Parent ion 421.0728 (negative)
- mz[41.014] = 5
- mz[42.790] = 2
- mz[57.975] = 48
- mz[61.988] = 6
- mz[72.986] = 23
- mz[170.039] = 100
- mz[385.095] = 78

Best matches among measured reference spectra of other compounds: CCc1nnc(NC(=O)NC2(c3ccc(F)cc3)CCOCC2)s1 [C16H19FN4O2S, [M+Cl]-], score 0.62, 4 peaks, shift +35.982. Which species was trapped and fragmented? [M+Cl]-. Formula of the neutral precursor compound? C16H17F3N4O2S. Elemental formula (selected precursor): C16H17ClF3N4O2S-. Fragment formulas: 385.095 C16H16F3N4O2S-; 170.039 C6H8N3OS-; 41.014 CHN2-. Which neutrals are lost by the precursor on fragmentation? ClH (hydrogen chloride) to 385.095. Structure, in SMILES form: CC(NC(=O)Nc1nnc(C2CCCO2)s1)c1cccc(C(F)(F)F)c1. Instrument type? Orbitrap ID-X, MSn scans merged into one pseudo-MS2. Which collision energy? stepped or merged NCE 15/20/40/60.
